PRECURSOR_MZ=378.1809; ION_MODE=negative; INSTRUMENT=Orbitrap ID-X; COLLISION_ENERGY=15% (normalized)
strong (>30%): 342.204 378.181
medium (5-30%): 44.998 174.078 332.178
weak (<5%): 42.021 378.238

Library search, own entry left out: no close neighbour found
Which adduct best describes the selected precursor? [M+Cl]-
What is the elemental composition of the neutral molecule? C17H25N7O
What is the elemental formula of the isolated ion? C17H25ClN7O-
What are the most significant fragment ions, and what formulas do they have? 342.204 C17H24N7O-, 174.078 C8H8N5-
Structure, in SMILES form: Cc1nnnn1-c1cccc(NC(=O)NCCN2CCC(C)CC2)c1
